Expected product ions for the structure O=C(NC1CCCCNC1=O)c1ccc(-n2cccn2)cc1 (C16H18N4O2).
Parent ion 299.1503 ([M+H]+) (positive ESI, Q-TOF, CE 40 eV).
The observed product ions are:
dominant, over 30%: 143.061 [C9H7N2+] 171.056 [C10H7N2O+]. intermediate, 5 to 30%: 116.050 [C8H6N+]. minor, up to 5%: 115.054 117.047 142.052 [C9H6N2+].
CCS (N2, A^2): 172.1
